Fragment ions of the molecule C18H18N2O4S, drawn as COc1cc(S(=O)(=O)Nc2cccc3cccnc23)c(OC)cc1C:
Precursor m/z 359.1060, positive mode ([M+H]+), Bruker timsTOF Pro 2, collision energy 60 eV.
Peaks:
91.0549 : 7; 116.0500 : 3; 117.0578 : 28; 143.0609 : 6; 144.0686 : 100
